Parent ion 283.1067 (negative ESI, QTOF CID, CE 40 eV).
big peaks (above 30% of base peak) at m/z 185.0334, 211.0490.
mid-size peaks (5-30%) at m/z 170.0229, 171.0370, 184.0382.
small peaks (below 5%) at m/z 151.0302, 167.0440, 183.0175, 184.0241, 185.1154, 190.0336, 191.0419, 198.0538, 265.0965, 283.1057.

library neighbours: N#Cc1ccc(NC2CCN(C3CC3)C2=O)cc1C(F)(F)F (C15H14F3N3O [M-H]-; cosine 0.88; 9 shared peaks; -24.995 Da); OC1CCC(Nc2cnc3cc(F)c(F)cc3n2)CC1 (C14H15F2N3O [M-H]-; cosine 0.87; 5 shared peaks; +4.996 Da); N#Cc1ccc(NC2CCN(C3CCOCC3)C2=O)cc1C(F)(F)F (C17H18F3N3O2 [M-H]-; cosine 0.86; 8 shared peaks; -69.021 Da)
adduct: [M-H]-
formula: C14H15F3N2O
fragments: 211.0490 C10H6F3N2-, 185.0334 C8H4F3N2-, 184.0382 C9H5F3N-, 170.0229 C8H3F3N-
rdbe: 7
groups: alcohol, aniline nitrogen, nitrile, benzene ring, trifluoromethyl
smiles: N#Cc1ccc(NC2CCC(O)CC2)cc1C(F)(F)F
name: 4-[(4-hydroxycyclohexyl)amino]-2-(trifluoromethyl)benzonitrile
